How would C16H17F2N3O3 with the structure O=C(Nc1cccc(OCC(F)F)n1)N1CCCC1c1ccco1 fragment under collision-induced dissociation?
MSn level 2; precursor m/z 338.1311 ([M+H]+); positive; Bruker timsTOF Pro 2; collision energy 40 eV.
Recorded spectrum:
(201.047; 1.00) <C8H7F2N2O2+>
(175.068; 0.88) <C7H9F2N2O+>
(110.048; 0.37) <C5H6N2O+>
(103.055; 0.35) <C8H7+>
(121.065; 0.35) <C8H9O+>
(91.055; 0.26) <C7H7+>
(93.070; 0.25) <C7H9+>
(93.045; 0.23)
(77.039; 0.16)
(181.041; 0.14) <C8H6FN2O2+>
(119.024; 0.10) <C6H3N2O+>
(158.042; 0.10) <C7H6F2NO+>
(95.050; 0.07) <C6H7O+>
(137.035; 0.05) <C6H5N2O2+>
(82.053; 0.03) <C4H6N2+>
(79.055; 0.03)
(136.027; 0.03) <C6H4N2O2+>
(155.062; 0.02)
(94.029; 0.02) <C5H4NO+>
